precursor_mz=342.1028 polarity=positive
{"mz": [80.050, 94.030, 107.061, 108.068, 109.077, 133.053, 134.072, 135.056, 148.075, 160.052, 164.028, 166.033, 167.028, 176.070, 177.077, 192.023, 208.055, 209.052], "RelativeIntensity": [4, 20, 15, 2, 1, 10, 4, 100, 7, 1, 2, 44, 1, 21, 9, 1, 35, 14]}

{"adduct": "[M+H]+", "formula": "C16H15N5O2S", "smiles": "c1(C)ncc(C(=O)Nc2nc(-c3ccc(OC)cc3)ns2)c(C)n1", "instrument": "Bruker timsTOF Pro 2", "collision_energy": "40 eV", "ccs": "186.0"}
